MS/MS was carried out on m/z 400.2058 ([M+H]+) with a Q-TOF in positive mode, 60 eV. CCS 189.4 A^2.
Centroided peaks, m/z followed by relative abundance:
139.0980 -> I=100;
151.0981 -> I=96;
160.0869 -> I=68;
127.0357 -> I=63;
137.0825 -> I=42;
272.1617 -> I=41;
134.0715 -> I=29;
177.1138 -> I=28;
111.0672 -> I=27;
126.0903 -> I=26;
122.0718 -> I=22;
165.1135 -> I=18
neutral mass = 399.1983
formula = C20H23F2N7
groups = aniline nitrogen; benzene ring; piperidine; pyrimidine; aryl fluoride
name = N-[(3,4-difluorophenyl)methyl]-N,4-dimethyl-5-[1-(pyrimidin-2-yl)piperidin-4-yl]-4H-1,2,4-triazol-3-amine
smiles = CN(Cc1ccc(F)c(F)c1)c1nnc(C2CCN(c3ncccn3)CC2)n1C
